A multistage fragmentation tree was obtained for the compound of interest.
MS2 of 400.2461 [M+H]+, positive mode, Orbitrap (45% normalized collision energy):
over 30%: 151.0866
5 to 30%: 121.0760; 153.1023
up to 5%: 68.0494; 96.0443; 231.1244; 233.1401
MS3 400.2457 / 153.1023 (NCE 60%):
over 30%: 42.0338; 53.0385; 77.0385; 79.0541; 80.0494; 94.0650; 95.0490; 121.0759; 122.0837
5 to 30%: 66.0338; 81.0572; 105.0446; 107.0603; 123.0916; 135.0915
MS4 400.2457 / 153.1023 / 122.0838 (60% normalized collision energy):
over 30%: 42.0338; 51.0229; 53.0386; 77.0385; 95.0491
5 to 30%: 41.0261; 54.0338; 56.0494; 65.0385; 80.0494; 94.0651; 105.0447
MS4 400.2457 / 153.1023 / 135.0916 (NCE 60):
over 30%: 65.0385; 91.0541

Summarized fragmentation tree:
C20H30N7O2+, minus C12H17N5O gives C8H13N2O+, minus CH3O gives C7H10N2+
C20H30N7O2+, minus C12H17N5O gives C8H13N2O+, minus H2O gives C8H11N2+
Determine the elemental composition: C20H29N7O2
Assigned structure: CNC(=O)c1nc(C)c(C)c(N2CCC(NCc3nn(C)c4c3COCC4)C2)n1
